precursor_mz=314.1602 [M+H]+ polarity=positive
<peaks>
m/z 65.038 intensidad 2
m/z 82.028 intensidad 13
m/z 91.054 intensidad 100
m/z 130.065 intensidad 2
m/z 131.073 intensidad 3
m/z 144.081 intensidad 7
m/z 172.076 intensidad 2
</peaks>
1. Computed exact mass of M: 313.1539
2. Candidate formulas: C11H19F4N5O (+1.1 ppm), C13H25F2NO3S (+1.9 ppm), C16H19N5O2 (-3.0 ppm); 13 CHNOPSFCl formulas within 5 ppm
3. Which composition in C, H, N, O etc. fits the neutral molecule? C16H19N5O2
4. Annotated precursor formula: C16H20N5O2+
5. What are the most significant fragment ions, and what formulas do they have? 144.081 C10H10N+; 91.054 C7H7+; 82.028 C4H4NO+
6. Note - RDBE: 10
7. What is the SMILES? C1C(=O)N(Cc2ccccc2)CC1CNC(=O)c1cn(C)nn1
8. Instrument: Orbitrap ID-X
9. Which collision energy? NCE 60%
